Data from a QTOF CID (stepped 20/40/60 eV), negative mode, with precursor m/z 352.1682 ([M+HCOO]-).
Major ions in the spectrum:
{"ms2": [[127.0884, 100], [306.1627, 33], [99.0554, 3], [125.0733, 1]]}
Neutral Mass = 307.1696
Candidate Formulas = C16H22FN3O2 (+1.3 ppm), C15H27ClFNO2 (-4.7 ppm), C11H22F5N3O (+5.5 ppm), C9H19F2N9O (+6.3 ppm), C14H21F4N3 (+9.2 ppm); 15 CHNOPSFCl formulas within 10 ppm
Formula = C16H22FN3O2
Precursor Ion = C17H23FN3O4-
Fragments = 306.1627 C16H21FN3O2-, 127.0884 C6H11N2O-
Rdbe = 7
Smiles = CNC(=O)C1CCCN1C(=O)NCCCc1cccc(F)c1
